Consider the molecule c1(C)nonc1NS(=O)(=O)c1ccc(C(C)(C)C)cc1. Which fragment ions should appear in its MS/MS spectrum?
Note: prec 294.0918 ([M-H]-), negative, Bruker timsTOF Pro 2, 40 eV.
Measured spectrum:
big peaks (> 30 %) at m/z 133.102 / 197.064.
mid-size peaks (5–30 %) at m/z 149.096 / 213.059 / 237.070.
small peaks (≤ 5 %) at m/z 198.035 / 221.039 / 222.047.
